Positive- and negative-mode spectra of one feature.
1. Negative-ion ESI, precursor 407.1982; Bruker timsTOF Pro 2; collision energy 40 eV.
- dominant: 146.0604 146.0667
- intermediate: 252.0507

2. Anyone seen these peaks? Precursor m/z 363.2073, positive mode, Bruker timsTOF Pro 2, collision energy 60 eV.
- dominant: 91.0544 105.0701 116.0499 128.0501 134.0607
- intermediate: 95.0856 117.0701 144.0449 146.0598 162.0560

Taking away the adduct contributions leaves 362.2000 from 407.1982 as [M+HCOO]-; 362.2000 from 363.2073 as [M+H]+.
FORMULA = C23H26N2O2
FRAGMENTS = from the [M+H]+ precursor, 134.0607 C8H8NO+, 128.0501 C9H6N+, 116.0499 C8H6N+, 105.0701 C8H9+, 91.0544 C7H7+
SMILES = CC1(c2ccccc2)CCC(NC(=O)C2CNC(=O)c3ccccc32)CC1
